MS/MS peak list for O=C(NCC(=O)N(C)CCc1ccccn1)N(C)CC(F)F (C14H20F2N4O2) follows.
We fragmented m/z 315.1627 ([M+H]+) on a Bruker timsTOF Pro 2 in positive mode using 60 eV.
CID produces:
m/z, abundance
122.0421, 0.39
106.0659, 1.00
94.0658, 0.32
78.0340, 0.19
77.0385, 0.03
74.0401, 0.07
65.0198, 0.03
CCS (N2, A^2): 163.3
